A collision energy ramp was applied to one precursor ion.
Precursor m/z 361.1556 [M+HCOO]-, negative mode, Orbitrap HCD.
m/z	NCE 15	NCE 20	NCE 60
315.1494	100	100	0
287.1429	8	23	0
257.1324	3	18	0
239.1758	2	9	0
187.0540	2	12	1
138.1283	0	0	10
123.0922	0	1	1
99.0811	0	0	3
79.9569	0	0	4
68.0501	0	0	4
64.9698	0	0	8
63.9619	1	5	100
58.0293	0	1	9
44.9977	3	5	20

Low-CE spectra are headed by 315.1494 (C13H23N4O3S-); high-CE spectra are headed by 63.9619 (O2S-).
Dominant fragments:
315.1494 C13H23N4O3S-, 63.9619 O2S-
Composition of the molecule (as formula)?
C13H24N4O3S
What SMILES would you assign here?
CCC(CC)C1CC(NS(=O)(=O)c2cn(C)nn2)CCO1
